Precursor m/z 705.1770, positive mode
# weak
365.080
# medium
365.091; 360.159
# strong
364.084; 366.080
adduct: [2M+Na]+
neutral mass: 341.0942
formula: C15H17ClFN3O3
fragments: 364.084 C15H17ClFN3NaO3+
instrument: Bruker timsTOF Pro 2
collision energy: 20 eV
ccs: 245.6
